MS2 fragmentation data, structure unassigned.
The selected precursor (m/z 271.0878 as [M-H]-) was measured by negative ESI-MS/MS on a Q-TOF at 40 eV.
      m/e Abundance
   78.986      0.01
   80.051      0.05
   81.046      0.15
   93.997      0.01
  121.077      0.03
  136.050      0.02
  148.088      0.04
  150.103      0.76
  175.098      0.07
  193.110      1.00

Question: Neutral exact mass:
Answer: 272.0943
Question: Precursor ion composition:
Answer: C10H15N4O3S-
Question: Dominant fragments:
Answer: 193.110 C9H13N4O-, 175.098 C9H11N4-, 150.103 C8H12N3-, 81.046 C4H5N2-, 80.051 C5H6N-
Question: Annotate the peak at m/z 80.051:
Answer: C5H6N-
Question: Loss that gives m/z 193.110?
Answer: CH2O2S
Question: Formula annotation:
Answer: C10H16N4O3S
Question: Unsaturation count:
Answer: 5
Question: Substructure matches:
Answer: amide; sulfonamide; piperidine; pyrazole
Question: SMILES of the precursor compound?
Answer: CS(=O)(=O)N1CCCC(c2cc(C(N)=O)[nH]n2)C1
